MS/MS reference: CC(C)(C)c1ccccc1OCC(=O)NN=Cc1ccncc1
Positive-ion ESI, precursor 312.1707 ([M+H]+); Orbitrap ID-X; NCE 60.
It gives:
162.0661	5 C8H8N3O+
120.0680	7
119.0602	8
106.0649	3 C7H8N+
105.0445	100 C6H5N2+
93.0571	16
80.0493	3 C5H6N+
79.0415	10 C5H5N+
